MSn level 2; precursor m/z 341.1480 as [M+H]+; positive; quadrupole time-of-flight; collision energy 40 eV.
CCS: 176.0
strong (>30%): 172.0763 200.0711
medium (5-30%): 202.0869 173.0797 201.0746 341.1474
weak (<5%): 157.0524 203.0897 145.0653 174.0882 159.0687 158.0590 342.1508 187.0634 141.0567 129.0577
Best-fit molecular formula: C17H19F3N2O2. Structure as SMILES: CCN(CCC(F)(F)F)C(=O)c1cc2ccc(OC)cc2nc1C.
